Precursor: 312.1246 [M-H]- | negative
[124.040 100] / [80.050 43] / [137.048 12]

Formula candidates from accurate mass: C18H19NO4 (+1.5 ppm), C11H16F5N5 (-2.3 ppm), C13H28ClNOS2 (+5.7 ppm), C10H24ClN5O2S (-6.5 ppm), C12H24ClNO6 (+8.5 ppm); 36 CHNOPSFCl formulas within 10 ppm. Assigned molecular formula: C18H19NO4. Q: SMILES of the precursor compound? C(CNC(=O)c1oc(C(=O)O)cc1C)(c1ccccc1)C1CC1. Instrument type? Bruker timsTOF Pro 2. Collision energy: 40 eV. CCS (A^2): 184.9.
